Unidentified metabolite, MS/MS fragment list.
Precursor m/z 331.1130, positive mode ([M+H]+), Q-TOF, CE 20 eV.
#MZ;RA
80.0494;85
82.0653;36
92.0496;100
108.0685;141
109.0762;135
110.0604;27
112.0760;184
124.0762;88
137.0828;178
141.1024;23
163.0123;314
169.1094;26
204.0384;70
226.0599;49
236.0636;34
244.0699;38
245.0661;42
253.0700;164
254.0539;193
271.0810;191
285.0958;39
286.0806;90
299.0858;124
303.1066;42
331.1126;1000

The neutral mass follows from [M+H]+ as 331.1130 - 1.0073 = 330.1057 Da.
formula_candidates=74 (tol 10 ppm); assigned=C12H13F3N6O2; error=+1.6 ppm; rdbe=8
Observed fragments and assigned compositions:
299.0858 C11H10F3N6O+, loss of methanol (CH4O)
244.0699 C10H9F3N3O+, loss of C2H5N3O
236.0636 C8H9F3N3O2+, loss of C4H5N3
204.0384 C7H5F3N3O+, loss of C5H9N3O
163.0123 C5H2F3N2O+, loss of C7H12N4O
112.0760 C6H10NO+, loss of C6H4F3N5O
82.0653 C5H8N+, loss of C7H6F3N5O2
80.0494 C5H6N+, loss of C7H8F3N5O2
Annotated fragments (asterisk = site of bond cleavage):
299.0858 *C1CN(C(=O)c2cc(C(F)(F)F)n[nH]2)CC1c1c[nH]nn1
236.0636 *C(CN(*)C(=O)c1cc(C(F)(F)F)n[nH]1)OC
204.0384 *CN(C*)C(=O)c1cc(C(F)(F)F)n[nH]1
163.0123 *C(=O)c1cc(C(F)(F)F)n[nH]1
The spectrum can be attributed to 4-[(3S,4S)-4-methoxy-1-[3-(trifluoromethyl)-1H-pyrazole-5-carbonyl]pyrrolidin-3-yl]-1H-1,2,3-triazole, C12H13F3N6O2, COC1CN(C(=O)c2cc(C(F)(F)F)n[nH]2)CC1c1c[nH]nn1.
